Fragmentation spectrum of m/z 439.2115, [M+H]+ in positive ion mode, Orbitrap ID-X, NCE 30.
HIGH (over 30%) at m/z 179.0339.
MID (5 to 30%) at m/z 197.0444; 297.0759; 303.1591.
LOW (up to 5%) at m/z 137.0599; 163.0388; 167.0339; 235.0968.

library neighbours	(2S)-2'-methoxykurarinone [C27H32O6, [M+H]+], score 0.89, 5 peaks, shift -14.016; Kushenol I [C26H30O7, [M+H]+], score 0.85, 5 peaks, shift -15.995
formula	C26H30O6
np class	Shikimates and Phenylpropanoids / Flavonoids
smiles	C=C(C)C(CC=C(C)C)Cc1c(O)cc(OC)c2c1OC(c1ccc(O)cc1O)CC2=O
name	Kurarinone
main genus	Sophora
